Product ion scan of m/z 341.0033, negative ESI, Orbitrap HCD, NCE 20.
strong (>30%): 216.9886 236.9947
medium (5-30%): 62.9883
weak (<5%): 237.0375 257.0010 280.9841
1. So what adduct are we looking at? [M-H]-
2. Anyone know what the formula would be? C8H5F11O2
3. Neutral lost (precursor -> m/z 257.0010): CH2F2O2
4. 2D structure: O=C(O)CCC(F)(F)C(F)(F)C(F)(F)C(F)(F)C(F)(F)F
5. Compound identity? 2H,2H,3H,3H-Perfluorooctanoic acid
